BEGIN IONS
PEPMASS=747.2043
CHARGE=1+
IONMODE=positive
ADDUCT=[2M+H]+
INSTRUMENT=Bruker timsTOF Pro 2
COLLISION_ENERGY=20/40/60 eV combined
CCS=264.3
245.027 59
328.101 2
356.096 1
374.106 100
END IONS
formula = C19H19NO5S
fragments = 374.106 C19H20NO5S+; 245.027 C13H9O3S+
groups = carboxylic acid; amide; benzene ring; pyrrolidine; thiophene
smiles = CC1(C(=O)O)CCN(C(=O)c2ccc(-c3ccc4c(c3)OCCO4)s2)C1
